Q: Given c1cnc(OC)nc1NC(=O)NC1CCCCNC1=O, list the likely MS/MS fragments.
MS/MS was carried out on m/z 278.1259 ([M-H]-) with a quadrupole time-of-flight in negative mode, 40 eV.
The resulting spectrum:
**+++, over 30%** 124.051 [C5H6N3O-]
**++, 5 to 30%** 109.028 [C6H5O2-],92.025 [C4H2N3-]
**+, up to 5%** 153.065
Ion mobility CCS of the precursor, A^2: 166.9
